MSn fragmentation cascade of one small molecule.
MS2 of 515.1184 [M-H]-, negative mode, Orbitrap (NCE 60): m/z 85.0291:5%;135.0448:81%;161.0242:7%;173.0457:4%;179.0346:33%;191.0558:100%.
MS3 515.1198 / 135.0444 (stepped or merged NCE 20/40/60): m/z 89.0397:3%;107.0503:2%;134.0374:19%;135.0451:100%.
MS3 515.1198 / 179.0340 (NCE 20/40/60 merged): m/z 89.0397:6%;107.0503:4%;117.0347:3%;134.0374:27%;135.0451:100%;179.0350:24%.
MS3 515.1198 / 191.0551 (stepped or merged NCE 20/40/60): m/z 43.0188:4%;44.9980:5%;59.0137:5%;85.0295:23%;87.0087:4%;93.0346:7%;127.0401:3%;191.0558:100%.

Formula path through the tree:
C25H23O12-, minus C17H16O10 gives C8H7O2-
C25H23O12-, minus C16H16O8 gives C9H7O4-
C25H23O12-, minus C18H12O6 gives C7H11O6-
1. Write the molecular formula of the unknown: C25H24O12
2. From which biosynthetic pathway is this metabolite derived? Shikimates and Phenylpropanoids / Phenylpropanoids (C6-C3) / Cinnamic acids and derivatives
3. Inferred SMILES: C1(O)C(OC(=O)C=Cc2ccc(O)c(O)c2)CC(O)(C(=O)O)CC1OC(=O)C=Cc1ccc(O)c(O)c1
4. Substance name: Dicaffeoylquinic acid
